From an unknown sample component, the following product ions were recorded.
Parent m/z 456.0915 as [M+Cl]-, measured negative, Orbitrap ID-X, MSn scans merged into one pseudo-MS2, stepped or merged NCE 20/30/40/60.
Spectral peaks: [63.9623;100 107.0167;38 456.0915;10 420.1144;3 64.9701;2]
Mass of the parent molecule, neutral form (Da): 421.1227
Formula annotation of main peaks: 420.1144 C20H23ClN3O3S-, 107.0167 C3H7O2S-, 63.9623 O2S-
What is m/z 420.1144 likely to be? C20H23ClN3O3S-
Deduce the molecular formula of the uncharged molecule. C20H24ClN3O3S
From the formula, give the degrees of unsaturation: 10
Tentative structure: CCCS(=O)(=O)N1CCCc2cc(NC(=O)NCc3ccc(Cl)cc3)ccc21
